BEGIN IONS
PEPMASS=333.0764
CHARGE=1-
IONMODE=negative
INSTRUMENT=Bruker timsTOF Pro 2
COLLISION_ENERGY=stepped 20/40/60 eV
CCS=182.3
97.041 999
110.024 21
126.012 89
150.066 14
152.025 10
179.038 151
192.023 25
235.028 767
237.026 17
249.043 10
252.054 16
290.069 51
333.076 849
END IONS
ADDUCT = [M-H]-
NEUTRAL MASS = 334.0833
PRECURSOR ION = C15H14ClN4O3-
FRAGMENTS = 290.069 C14H13ClN3O2-, 235.028 C11H8ClN2O2-, 179.038 C9H8ClN2-, 126.012 C6H5ClN-, 97.041 C4H5N2O-
NEUTRAL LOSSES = CHNO (isocyanic acid) to 290.069
FORMULA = C15H15ClN4O3
RDBE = 10
GROUPS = lactam, urea, benzene ring, aryl chloride
SMILES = Cc1cc(NC(=O)NC2CCN(c3ccc(Cl)cc3)C2=O)on1
NAME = 1-[1-(4-chlorophenyl)-2-oxopyrrolidin-3-yl]-3-(3-methyl-1,2-oxazol-5-yl)urea
